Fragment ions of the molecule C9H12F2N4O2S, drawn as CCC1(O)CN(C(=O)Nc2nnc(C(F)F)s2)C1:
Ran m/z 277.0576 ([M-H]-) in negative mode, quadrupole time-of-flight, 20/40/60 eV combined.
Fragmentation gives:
108.980[10], 109.988[33], 110.048[19] C5H6N2O-, 112.051[16], 125.072[31] C6H9N2O-, 129.987[2] C3HFN3S-, 143.016[7], 149.994[25] C3H2F2N3S-, 157.044[5], 158.019[2], 167.070[8], 168.078[24], 209.041[2], 221.031[54] C6H7F2N4OS-, 234.052[4], 257.051[17] C9H10FN4O2S-, 277.058[100] C9H11F2N4O2S-
CCS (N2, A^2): 160.7
